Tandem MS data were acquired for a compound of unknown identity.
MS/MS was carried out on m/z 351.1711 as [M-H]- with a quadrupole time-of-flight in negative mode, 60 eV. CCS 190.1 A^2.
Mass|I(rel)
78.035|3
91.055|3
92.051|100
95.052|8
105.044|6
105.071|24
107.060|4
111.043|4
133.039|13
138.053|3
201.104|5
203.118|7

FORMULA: C21H24N2O3
SMILES: C(c1ccccc1C)N(Cc1ccccn1)C(=O)C1CCC(C(=O)O)C1
NAME: 3-{[(2-methylphenyl)methyl][(pyridin-2-yl)methyl]carbamoyl}cyclopentane-1-carboxylic acid
